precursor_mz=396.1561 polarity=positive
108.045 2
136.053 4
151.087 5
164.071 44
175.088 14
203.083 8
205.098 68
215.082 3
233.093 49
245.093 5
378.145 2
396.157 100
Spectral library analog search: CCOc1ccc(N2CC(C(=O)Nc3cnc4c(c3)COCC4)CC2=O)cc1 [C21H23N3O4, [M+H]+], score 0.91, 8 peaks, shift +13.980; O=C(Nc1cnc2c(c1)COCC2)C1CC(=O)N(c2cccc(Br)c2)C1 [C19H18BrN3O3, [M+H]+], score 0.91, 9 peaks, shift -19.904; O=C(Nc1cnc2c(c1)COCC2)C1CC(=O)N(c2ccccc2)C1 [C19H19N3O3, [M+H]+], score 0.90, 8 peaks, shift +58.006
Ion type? [M+H]+
Chemical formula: C21H21N3O5
Formula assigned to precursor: C21H22N3O5+
Assign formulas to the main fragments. 233.093 C12H13N2O3+, 205.098 C11H13N2O2+, 203.083 C11H11N2O2+, 175.088 C10H11N2O+, 164.071 C9H10NO2+
Compound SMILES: C(=O)(Nc1cnc2c(c1)COCC2)C1CC(=O)N(c2ccc3c(c2)OCCO3)C1
Instrument: Bruker timsTOF Pro 2
Collision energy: 20/40/60 eV combined
CCS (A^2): 201.2
